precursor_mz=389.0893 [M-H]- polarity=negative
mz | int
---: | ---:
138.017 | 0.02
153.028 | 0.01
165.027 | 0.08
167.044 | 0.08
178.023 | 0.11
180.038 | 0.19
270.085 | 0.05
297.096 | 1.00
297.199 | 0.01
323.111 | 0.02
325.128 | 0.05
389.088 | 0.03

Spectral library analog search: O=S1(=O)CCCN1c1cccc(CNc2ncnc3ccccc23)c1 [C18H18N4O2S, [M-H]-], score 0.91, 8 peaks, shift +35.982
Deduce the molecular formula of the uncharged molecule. C18H16F2N4O2S
Can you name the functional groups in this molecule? aniline nitrogen; sulfonamide; benzene ring; pyrimidine; aryl fluoride
Give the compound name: 2-(3-{[(6,7-difluoroquinazolin-4-yl)amino]methyl}phenyl)-1lambda6,2-thiazolidine-1,1-dione
Structure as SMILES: O=S1(=O)CCCN1c1cccc(CNc2ncnc3cc(F)c(F)cc23)c1
Instrument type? Bruker timsTOF Pro 2
CE: 40 eV
CCS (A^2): 184.4
